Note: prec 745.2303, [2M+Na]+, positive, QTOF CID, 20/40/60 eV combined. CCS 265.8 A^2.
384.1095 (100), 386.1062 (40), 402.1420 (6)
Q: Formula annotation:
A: C18H20ClN3O3
